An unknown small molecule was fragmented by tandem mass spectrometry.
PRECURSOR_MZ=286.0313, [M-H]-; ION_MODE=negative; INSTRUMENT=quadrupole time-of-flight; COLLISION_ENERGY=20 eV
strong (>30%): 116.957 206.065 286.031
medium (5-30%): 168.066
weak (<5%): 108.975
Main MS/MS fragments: 206.065 C11H12NOS-, 168.066 C8H10NO3-, 116.957 C4H2ClS-. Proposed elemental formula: C12H14ClNO3S. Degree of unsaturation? 6. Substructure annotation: carboxylic acid; amide; piperidine; thiophene; aryl chloride. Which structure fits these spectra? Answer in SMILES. CC1CCC(C(=O)O)N(C(=O)c2sccc2Cl)C1.
